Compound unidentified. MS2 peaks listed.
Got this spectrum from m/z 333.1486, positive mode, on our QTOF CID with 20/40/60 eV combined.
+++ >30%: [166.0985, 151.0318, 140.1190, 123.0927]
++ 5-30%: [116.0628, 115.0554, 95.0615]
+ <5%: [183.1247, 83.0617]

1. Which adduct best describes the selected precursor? [M+H]+
2. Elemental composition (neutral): C17H21ClN4O
3. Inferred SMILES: Cc1cc(CC(C)NC(=O)NC2CCc3c(Cl)cccc32)n[nH]1
